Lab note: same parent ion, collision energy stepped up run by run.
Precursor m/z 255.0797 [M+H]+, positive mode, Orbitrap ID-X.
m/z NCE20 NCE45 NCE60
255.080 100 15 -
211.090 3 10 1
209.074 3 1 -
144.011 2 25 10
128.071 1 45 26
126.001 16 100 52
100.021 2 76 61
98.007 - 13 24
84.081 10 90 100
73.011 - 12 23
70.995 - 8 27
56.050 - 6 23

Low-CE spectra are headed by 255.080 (C11H15N2O3S+); high-CE spectra are headed by 84.081 (C5H10N+).
Fragments	128.071 C6H10NO2+; 126.001 C5H4NOS+; 100.021 C4H6NS+; 98.007 C4H4NS+; 84.081 C5H10N+; 56.050 C3H6N+
Formula	C11H14N2O3S
Smiles	C1(C(=O)O)CCCCN1C(=O)c1scnc1C
